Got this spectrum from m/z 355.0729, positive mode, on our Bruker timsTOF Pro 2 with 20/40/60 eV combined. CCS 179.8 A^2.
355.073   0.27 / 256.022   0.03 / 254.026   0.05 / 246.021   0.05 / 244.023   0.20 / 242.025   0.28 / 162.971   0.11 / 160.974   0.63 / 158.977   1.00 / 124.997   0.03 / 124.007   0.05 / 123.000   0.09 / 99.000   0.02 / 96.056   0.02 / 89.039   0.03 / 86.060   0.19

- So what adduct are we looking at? [M+H]+
- Suggest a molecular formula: C15H16Cl2N4O2
- What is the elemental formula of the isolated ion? C15H17Cl2N4O2+
- Can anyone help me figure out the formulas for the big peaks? 254.026 C11H10Cl2N3+; 242.025 C10H10Cl2N3+; 158.977 C7H5Cl2+; 123.000 C7H4Cl+; 86.060 C4H8NO+
- SMILES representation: O=C(Nc1ccnn1Cc1ccc(Cl)cc1Cl)C1CNCCO1
